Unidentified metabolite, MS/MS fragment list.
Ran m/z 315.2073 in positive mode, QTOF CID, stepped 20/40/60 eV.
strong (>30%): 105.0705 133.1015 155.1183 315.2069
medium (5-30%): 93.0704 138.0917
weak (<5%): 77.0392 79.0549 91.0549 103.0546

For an [M+H]+ ion, the uncharged species has mass 315.2073 - 1.0073 = 314.2000 Da.
Q: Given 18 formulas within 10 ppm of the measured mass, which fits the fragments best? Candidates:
C16H27FN2O3 -1.7 ppm, 99%
C19H26N2O2 +1.9 ppm, 100%
C12H23FN8O +6.8 ppm, 100%
Result: C19H26N2O2 (+1.9 ppm, RDBE 8). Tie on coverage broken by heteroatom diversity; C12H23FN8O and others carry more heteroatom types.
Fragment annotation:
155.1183 C8H15N2O+, loss of C11H12O
138.0917 C8H12NO+, loss of C11H15NO
133.1015 C10H13+, loss of C9H14N2O2
105.0705 C8H9+, loss of C11H18N2O2
103.0546 C8H7+, loss of C11H20N2O2
93.0704 C7H9+, loss of C12H18N2O2
91.0549 C7H7+, loss of C12H20N2O2
79.0549 C6H7+, loss of C13H20N2O2
77.0392 C6H5+, loss of C13H22N2O2; phenyl
Product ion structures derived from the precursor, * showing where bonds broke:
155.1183 *NC1CCC(=O)NC12CCC2
138.0917 *C1CCC(=O)NC12CCC2
133.1015 *C(C)(C)c1ccccc1C
93.0704 *c1ccccc1C
Solution: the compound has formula C19H26N2O2 and SMILES Cc1ccccc1C(C)(C)C(=O)NC1CCC(=O)NC12CCC2.
